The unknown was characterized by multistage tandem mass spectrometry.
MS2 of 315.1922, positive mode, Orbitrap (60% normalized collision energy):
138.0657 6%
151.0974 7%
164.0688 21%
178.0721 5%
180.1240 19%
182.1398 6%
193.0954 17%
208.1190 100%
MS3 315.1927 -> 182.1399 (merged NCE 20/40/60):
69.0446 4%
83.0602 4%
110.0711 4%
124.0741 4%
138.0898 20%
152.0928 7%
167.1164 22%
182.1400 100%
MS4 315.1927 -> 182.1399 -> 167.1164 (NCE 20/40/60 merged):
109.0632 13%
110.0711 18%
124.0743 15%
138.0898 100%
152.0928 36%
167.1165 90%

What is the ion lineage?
C16H23N6O+ -(C8H7NO)-> C8H16N5+ -(CH3)-> C7H13N5+
1. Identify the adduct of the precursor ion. [M+H]+
2. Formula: C16H22N6O
3. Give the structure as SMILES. Cc1ccccc1NC(=O)Nc1cnc(N(C)C)nc1N(C)C
